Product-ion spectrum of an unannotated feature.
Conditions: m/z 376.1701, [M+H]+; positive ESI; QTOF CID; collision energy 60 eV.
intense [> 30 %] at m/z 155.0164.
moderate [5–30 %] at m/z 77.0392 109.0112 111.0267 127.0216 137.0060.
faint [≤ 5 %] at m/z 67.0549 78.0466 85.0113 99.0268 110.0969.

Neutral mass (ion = [M+H]+): 376.1701 - 1.0073 = 375.1628 Da.
Of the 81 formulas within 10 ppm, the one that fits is C19H25N3O3S (+3.1 ppm, RDBE 9).
Peak-by-peak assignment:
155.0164 C7H7O2S+, loss of C12H19N3O
137.0060 C7H5OS+, loss of C12H21N3O2
127.0216 C6H7OS+, loss of C13H19N3O2
111.0267 C6H7S+, loss of C13H19N3O3
109.0112 C6H5S+, loss of C13H21N3O3
The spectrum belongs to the C19H25N3O3S compound Cc1sc(C(=O)O)cc1CN1CC2CCCC2(c2nc(C(C)C)no2)C1.
